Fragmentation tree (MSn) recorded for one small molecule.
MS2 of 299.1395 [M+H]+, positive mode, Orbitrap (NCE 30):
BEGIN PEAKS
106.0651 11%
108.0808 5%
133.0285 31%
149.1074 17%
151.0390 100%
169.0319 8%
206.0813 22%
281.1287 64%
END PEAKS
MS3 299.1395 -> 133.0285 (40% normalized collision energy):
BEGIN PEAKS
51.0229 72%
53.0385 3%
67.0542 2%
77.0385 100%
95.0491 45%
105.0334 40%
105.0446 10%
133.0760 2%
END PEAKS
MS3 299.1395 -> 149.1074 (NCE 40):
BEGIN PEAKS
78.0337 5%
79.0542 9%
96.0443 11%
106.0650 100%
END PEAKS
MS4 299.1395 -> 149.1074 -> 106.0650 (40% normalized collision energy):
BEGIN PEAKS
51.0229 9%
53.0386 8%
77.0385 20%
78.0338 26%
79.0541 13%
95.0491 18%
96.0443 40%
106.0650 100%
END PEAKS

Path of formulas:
C17H19N2O3+ -(C9H14N2O)-> C8H5O2+
C17H19N2O3+ -(C8H6O3)-> C9H13N2+ -(C2H5N)-> C7H8N+
Q: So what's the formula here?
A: C17H18N2O3
Q: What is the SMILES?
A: O=C(O)c1cccc2c1OCCN(CCc1cccnc1)C2
